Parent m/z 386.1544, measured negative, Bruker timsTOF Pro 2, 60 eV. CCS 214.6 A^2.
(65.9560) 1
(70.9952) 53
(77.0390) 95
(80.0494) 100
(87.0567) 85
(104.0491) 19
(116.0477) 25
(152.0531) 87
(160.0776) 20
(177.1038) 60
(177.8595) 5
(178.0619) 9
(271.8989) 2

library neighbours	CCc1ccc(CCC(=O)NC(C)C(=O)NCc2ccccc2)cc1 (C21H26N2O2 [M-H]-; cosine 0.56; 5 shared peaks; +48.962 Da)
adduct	[M-H]-
neutral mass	387.1617
formula	C20H25N3O3S
smiles	Cc1csc(C2CCCN(C(C)C(=O)NCc3ccc(C(=O)O)cc3)C2)n1
